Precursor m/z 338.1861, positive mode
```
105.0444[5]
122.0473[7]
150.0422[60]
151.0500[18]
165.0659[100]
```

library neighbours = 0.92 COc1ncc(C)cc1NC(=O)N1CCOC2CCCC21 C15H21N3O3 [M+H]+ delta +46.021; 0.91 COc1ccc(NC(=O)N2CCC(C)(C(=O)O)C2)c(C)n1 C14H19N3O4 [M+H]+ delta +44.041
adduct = [M+H]+
neutral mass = 337.1790
candidate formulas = C20H23N3O2 (-0.6 ppm), C12H25ClFN7O (-1.5 ppm), C17H24FN3O3 (-4.0 ppm); 14 CHNOPSFCl formulas within 5 ppm
formula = C20H23N3O2
fragments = 165.0659 C8H9N2O2+, 151.0500 C7H7N2O2+, 150.0422 C7H6N2O2+
smiles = COc1ccc(NC(=O)N2CC3(CCC3)C2c2ccccc2)c(C)n1
instrument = Orbitrap ID-X
collision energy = NCE 60%
